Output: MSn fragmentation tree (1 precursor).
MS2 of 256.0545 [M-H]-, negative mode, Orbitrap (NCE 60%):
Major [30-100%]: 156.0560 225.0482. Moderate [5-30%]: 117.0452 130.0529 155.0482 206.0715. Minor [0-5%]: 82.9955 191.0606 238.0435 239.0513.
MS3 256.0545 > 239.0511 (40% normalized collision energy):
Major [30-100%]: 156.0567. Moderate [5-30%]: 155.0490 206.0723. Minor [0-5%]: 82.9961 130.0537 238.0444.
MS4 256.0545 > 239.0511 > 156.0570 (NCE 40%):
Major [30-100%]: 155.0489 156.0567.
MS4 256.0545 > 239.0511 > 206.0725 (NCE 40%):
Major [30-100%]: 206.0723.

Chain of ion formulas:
C13H10N3OS- -(HO)-> C13H9N3S- -(C4H3S)-> C9H6N3-
C13H10N3OS- -(HO)-> C13H9N3S- -(HS)-> C13H8N3-
{"formula": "C13H11N3OS", "smiles": "ON=C(Cc1nc2ccccc2[nH]1)c1cccs1"}
